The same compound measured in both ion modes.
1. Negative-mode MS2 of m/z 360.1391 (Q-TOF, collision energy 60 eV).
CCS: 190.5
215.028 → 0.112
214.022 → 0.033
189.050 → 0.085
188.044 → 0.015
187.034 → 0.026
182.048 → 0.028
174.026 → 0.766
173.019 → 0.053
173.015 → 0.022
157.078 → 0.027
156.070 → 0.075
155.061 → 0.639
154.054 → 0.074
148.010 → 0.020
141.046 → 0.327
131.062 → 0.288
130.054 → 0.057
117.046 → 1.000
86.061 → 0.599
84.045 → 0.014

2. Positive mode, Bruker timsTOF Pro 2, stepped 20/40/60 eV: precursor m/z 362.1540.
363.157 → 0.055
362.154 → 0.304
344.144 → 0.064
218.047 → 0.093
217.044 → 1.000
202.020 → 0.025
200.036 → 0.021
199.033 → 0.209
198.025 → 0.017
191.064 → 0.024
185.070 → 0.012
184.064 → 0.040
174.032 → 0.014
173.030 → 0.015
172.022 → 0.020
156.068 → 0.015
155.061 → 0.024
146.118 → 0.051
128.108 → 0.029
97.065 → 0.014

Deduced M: 361.1464 from 360.1391 as [M-H]-; 361.1467 from 362.1540 as [M+H]+.
{"formula": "C18H23N3O3S", "fragments": "from the [M+H]+ precursor, 344.144 C18H22N3O2S+, 217.044 C11H9N2OS+, 199.033 C11H7N2S+, 146.118 C7H16NO2+", "smiles": "Cc1cc(-c2ncccc2NC(=O)N(C)CC2(O)CCOCC2)cs1"}
